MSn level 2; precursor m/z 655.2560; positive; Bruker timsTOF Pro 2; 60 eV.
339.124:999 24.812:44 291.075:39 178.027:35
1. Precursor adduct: [2M+Na]+
2. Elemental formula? C16H17FN4O2
3. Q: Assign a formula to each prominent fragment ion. 178.027 C10H5NNaO+
4. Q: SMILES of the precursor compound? Cn1cc(-c2ccc(F)c(C(=O)NC3(C)CCNC3=O)c2)cn1
5. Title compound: 2-fluoro-5-(1-methyl-1H-pyrazol-4-yl)-N-(3-methyl-2-oxopyrrolidin-3-yl)benzamide
